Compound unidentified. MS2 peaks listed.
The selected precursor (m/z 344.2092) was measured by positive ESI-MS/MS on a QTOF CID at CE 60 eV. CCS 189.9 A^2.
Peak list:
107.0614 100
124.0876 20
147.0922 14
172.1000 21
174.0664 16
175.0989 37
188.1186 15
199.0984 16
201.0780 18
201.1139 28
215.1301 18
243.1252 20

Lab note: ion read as [M+H]+, so M = 344.2092 - 1.0073 = 343.2019 Da.
Note: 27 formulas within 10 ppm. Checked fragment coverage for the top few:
C16H30N3O3P -1.6 ppm, 91%
C18H25N5O2 +3.2 ppm, 100%
C13H23F2N9 -7.4 ppm, 69%
The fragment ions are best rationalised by C18H25N5O2 (delta +3.2 ppm, RDBE 9).
Given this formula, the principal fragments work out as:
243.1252 C13H15N4O+, loss of C5H11NO
215.1301 C12H15N4+, loss of C6H11NO2
201.1139 C11H13N4+, loss of C7H13NO2
201.0780 C10H9N4O+, loss of C8H17NO
175.0989 C9H11N4+, loss of C9H15NO2
124.0876 C6H10N3+, loss of C12H16N2O2
107.0614 C6H7N2+, loss of C12H19N3O2
Cleavage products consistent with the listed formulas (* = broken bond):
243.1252 *C(=O)c1cn(-c2nc(C)cc(C)n2)nc1C(C)C
215.1301 *c1cn(-c2nc(C)cc(C)n2)nc1C(C)C
201.0780 *C(=O)c1cn(-c2nc(C)cc(C)n2)nc1*
175.0989 *c1cn(-c2nc(C)cc(C)n2)nc1*
Pretty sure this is Cc1cc(C)nc(-n2cc(C(=O)NC3CCCOC3)c(C(C)C)n2)n1 - formula checks out as C18H25N5O2.
